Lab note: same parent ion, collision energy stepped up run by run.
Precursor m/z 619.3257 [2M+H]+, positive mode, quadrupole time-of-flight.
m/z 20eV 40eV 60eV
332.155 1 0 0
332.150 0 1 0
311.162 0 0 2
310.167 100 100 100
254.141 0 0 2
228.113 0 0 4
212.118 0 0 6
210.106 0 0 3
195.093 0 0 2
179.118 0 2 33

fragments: 310.167 C17H20N5O+, 179.118 C10H15N2O+
formula: C17H19N5O
smiles: CCc1nnc(C23CCCC2CN(c2cnccc2C#N)C3)o1
